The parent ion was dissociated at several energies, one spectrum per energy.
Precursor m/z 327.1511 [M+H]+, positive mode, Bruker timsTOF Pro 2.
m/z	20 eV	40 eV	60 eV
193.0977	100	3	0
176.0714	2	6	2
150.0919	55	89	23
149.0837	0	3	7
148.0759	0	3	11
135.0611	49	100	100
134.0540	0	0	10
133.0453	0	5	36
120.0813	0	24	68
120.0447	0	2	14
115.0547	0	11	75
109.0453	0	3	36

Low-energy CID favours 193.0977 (C10H13N2O2+), whereas high-energy CID favours 135.0611 (C9H8F+).
Fragments	193.0977 C10H13N2O2+, 148.0759 C9H10NO+, 135.0611 C9H8F+, 134.0540 C9H7F+, 133.0453 C9H6F+, 120.0813 C8H10N+, 120.0447 C7H6NO+, 115.0547 C9H7+
Formula	C19H19FN2O2
Smiles	CN1CCOc2ccc(C(=O)NC3CCc4cc(F)ccc43)cc21
